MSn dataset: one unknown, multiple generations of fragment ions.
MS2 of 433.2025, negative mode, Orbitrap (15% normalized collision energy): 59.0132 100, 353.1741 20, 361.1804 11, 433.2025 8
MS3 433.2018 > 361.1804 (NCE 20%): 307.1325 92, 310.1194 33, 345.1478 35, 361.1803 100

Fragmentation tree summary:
C24H30FO6- -(FH5O3)-> C24H25O3-
1. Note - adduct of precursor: [M-H]-
2. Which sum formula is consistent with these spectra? C24H31FO6
3. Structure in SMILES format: CC(=O)OCC(=O)C1(O)C(C)CC2C3CCC4=CC(=O)C=CC4(C)C3(F)C(O)CC21C
4. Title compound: Dexamethasone acetate
